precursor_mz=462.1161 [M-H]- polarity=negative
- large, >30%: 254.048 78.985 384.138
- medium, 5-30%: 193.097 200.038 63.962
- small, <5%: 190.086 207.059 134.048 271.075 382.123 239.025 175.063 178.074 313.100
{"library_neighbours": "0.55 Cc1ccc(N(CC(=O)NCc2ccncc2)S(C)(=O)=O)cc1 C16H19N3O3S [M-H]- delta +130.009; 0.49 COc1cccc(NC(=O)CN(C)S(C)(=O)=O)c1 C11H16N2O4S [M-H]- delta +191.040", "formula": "C21H25N3O5S2", "smiles": "COc1ccc(N(C(C)C(=O)NN=Cc2ccc(OC3CSC3)cc2)S(C)(=O)=O)cc1", "instrument": "Orbitrap ID-X", "collision_energy": "30% (normalized)"}
